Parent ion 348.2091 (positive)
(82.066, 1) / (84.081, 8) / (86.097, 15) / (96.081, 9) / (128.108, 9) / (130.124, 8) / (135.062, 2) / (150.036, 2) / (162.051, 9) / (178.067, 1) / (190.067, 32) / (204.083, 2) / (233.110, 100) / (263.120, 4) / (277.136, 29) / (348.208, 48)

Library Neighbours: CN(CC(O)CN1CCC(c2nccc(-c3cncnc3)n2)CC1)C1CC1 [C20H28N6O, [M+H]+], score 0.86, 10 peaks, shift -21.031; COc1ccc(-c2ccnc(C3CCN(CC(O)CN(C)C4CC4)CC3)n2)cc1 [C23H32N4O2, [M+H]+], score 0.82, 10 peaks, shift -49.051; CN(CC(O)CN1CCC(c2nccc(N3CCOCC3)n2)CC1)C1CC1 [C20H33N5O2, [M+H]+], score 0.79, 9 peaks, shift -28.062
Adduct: [M+H]+
Formula: C19H26FN3O2
Fragments: 277.136 C15H18FN2O2+; 233.110 C13H14FN2O+; 190.067 C11H9FNO+; 128.108 C7H14NO+; 86.097 C5H12N+
Smiles: CN(CC(O)CN1CCC(c2noc3cc(F)ccc23)CC1)C1CC1
Instrument: Bruker timsTOF Pro 2
Collision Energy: stepped 20/40/60 eV
